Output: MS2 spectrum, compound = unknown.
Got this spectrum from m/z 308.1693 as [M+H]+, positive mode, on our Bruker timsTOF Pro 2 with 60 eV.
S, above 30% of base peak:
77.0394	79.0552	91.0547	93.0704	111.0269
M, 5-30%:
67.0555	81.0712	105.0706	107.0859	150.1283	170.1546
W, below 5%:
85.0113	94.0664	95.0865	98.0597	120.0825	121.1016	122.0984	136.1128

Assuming [M+H]+, subtracting the adduct gives 308.1693 - 1.0073 = 307.1620 Da for the neutral.
Taking C17H25NO2S from the 16 candidates at 10 ppm (+4.6 ppm error, RDBE 6).
Explained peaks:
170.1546 C10H20NO+, loss of C7H6OS
111.0269 C6H7S+, loss of C11H19NO2
105.0706 C8H9+, loss of C9H17NO2S
93.0704 C7H9+, loss of C10H17NO2S
91.0547 C7H7+, loss of C10H19NO2S
79.0552 C6H7+, loss of C11H19NO2S
77.0394 C6H5+, loss of C11H21NO2S
Observed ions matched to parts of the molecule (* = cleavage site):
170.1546 *N1CCC2(CCC(O)CC2)CC1
111.0269 *C(C)c1ccsc1
Identification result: 1-{9-hydroxy-3-azaspiro[5.5]undecan-3-yl}-2-(thiophen-3-yl)propan-1-one (C17H25NO2S) with SMILES CC(C(=O)N1CCC2(CCC(O)CC2)CC1)c1ccsc1.
